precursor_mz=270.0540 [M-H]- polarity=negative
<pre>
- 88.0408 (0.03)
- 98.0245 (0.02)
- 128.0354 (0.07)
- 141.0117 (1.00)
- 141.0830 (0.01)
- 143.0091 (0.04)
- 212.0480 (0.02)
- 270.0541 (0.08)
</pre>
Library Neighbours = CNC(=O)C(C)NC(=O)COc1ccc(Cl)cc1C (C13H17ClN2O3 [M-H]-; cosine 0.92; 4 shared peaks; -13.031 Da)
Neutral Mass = 271.0611
Formula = C12H14ClNO4
Precursor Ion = C12H13ClNO4-
Fragments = 141.0117 C7H6ClO-; 128.0354 C5H6NO3-; 88.0408 C3H6NO2-
Smiles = Cc1c(Cl)cccc1OCC(=O)NC(C)C(=O)O
Instrument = Bruker timsTOF Pro 2
Collision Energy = 20 eV
Ccs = 165.7
